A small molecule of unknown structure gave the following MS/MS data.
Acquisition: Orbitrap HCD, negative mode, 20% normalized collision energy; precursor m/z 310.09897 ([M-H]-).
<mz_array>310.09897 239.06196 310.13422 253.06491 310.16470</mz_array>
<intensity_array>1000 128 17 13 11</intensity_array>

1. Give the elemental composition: C17H14FN3O2
2. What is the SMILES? CCc1nnc(-c2ccc(NC(=O)c3ccc(F)cc3)cc2)o1
